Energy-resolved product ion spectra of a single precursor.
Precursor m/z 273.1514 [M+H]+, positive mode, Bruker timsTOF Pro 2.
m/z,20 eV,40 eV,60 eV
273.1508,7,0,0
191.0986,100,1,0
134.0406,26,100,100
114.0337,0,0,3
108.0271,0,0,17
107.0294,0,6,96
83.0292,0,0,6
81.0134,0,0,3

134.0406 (C8H5FN+) becomes the base peak at high energy, while 191.0986 (C11H12FN2+) holds that role at low energy.
Fragments: 191.0986 C11H12FN2+; 134.0406 C8H5FN+; 107.0294 C7H4F+
Formula: C15H17FN4
Smiles: Cc1cnn(CC(C)NCc2cc(C#N)ccc2F)c1
